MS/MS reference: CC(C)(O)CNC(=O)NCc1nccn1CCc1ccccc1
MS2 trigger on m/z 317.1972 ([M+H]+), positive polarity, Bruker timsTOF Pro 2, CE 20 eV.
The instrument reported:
strong (>30%): 185.108 [C12H13N2+] 202.135 [C12H16N3+] 228.114 [C13H14N3O+] 317.198 [C17H25N4O2+]
weak (<5%): 105.070 [C8H9+] 299.188 [C17H23N4O+]
CCS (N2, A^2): 175.3
